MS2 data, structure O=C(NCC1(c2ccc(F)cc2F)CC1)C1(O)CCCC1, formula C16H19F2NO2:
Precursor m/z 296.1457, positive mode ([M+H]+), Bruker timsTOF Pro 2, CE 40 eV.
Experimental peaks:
67.054 7 C5H7+
95.049 7 C6H7O+
112.076 2 C6H10NO+
119.029 3 C8H4F+
127.036 100 C7H5F2+
139.036 25 C8H5F2+
142.047 6
147.061 8 C10H8F+
152.044 6 C9H6F2+
155.054 4 C8H7F2N+
165.052 8 C10H7F2+
167.067 39 C10H9F2+
182.078 4 C10H10F2N+
184.094 20 C10H12F2N+
192.063 3 C11H8F2N+
210.073 4 C11H10F2NO+
CCS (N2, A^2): 165.9
